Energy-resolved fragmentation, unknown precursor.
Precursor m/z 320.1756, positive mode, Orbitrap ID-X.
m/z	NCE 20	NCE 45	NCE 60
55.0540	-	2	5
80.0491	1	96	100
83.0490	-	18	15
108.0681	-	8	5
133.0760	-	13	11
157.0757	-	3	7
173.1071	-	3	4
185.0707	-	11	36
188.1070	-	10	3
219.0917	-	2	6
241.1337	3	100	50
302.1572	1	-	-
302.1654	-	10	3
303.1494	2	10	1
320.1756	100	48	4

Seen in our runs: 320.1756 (C20H22N3O+) tops the low-energy scan, 80.0491 (C5H6N+) tops the high-energy scan.
Q: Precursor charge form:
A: [M+H]+
Q: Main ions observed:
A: 302.1654 C20H20N3+; 241.1337 C15H17N2O+; 185.0707 C11H9N2O+; 133.0760 C8H9N2+; 83.0490 C5H7O+; 80.0491 C5H6N+
Q: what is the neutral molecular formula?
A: C20H21N3O
Q: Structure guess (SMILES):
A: c1cccc2c1NC1=C(C(=O)CC(C)(C)C1)C(c1ccccn1)N2
